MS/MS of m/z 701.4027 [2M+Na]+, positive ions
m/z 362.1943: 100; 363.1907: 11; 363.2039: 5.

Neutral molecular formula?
C19H25N5O
Precursor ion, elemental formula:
C38H50N10NaO2+
Assign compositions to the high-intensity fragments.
362.1943 C19H25N5NaO+
Instrument:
Bruker timsTOF Pro 2
Energy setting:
stepped 20/40/60 eV
Collision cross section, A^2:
281.1
